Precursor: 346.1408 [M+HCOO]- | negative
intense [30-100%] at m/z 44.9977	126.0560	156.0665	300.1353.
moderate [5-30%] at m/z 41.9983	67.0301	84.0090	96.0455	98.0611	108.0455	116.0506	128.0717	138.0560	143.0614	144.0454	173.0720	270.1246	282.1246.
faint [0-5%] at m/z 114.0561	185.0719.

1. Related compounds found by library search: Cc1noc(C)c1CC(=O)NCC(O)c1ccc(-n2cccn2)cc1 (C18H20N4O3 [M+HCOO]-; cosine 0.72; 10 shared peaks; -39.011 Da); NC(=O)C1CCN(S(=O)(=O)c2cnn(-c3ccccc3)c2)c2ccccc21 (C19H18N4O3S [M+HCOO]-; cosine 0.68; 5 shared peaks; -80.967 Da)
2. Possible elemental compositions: C16H19N3O3 (-0.1 ppm), C11H22F3N3OS (-3.2 ppm), C9H16FN9O2 (+5.0 ppm); 15 CHNOPSFCl formulas within 5 ppm
3. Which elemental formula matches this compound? C16H19N3O3
4. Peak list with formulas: 300.1353 C16H18N3O3-, 156.0665 C7H10NO3-, 143.0614 C9H7N2-, 126.0560 C6H8NO2-, 108.0455 C6H6NO-, 98.0611 C5H8NO-, 96.0455 C5H6NO-, 41.9983 CNO-
5. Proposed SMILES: C1CC(C(=O)NCC(O)c2ccc(-n3cccn3)cc2)CO1
6. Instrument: Orbitrap ID-X, MSn scans merged into one pseudo-MS2
7. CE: NCE 15/20/40/60 merged
